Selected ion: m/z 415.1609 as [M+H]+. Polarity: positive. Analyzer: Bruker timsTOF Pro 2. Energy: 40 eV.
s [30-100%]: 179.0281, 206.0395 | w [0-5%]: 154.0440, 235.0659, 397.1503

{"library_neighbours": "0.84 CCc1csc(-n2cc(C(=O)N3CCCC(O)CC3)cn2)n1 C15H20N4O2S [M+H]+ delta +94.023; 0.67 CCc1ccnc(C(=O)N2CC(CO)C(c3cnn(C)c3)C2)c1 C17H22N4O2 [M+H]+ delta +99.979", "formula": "C21H23FN4O2S", "smiles": "CCc1csc(-n2cc(C(=O)N3CCC(O)(Cc4cccc(F)c4)CC3)cn2)n1"}
